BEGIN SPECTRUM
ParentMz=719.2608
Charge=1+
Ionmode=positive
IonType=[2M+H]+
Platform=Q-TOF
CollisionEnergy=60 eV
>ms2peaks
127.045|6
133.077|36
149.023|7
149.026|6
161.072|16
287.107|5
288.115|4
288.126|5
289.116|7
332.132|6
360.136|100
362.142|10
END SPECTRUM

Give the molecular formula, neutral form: C18H18FN3O4. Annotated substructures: carboxylic acid; amide; benzene ring; pyrimidine; aryl fluoride. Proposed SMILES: CC(Oc1ccc(NC(=O)C2CCc3ncncc3C2)cc1F)C(=O)O.
